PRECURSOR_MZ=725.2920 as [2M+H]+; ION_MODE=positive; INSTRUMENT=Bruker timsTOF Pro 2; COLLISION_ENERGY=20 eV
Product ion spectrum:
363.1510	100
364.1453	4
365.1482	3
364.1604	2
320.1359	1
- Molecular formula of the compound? C19H20F2N2O3
- Note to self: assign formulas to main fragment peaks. 363.1510 C19H21F2N2O3+
- Sum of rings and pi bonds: 10
